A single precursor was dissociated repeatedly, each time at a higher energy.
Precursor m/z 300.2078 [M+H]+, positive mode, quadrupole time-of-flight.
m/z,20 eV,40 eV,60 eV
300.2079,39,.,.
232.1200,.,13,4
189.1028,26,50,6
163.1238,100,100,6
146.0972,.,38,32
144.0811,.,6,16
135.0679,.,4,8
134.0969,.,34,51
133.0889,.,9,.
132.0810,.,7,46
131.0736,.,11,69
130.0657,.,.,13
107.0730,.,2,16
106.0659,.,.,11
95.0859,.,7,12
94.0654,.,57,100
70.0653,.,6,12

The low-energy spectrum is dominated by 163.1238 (C10H15N2+), the high-energy spectrum by 94.0654 (C6H8N+).
fragments: 189.1028 C11H13N2O+; 163.1238 C10H15N2+; 146.0972 C10H12N+; 144.0811 C10H10N+; 134.0969 C9H12N+; 132.0810 C9H10N+; 131.0736 C9H9N+; 130.0657 C9H8N+
formula: C18H25N3O
smiles: Cc1cccc(C2CCCN2C(=O)NC2CC3CCC2C3)n1
